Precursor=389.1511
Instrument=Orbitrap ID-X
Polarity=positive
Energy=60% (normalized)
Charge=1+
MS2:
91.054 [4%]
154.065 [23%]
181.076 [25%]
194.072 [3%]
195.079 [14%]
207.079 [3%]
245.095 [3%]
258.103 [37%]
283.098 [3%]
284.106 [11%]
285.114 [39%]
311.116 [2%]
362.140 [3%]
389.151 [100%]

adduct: [M+H]+
neutral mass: 388.1436
precursor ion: C24H17N6+
formula: C24H16N6
groups: benzene ring; pyridine; imidazole
name: Ridinilazole
smiles: c1cc(-c2nc3ccc(-c4ccc5nc(-c6ccncc6)[nH]c5c4)cc3[nH]2)ccn1
